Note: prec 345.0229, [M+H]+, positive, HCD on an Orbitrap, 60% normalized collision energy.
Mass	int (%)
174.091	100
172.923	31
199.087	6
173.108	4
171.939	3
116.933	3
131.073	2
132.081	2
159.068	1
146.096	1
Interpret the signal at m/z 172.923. C5H2BrO2+. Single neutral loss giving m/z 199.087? C4H3BrO. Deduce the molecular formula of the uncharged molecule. C16H13BrN2O2. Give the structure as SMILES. Cc1ccc2nc(C)cc(NC(=O)c3ccc(Br)o3)c2c1. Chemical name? 5-bromo-N-(2,6-dimethylquinolin-4-yl)furan-2-carboxamide.
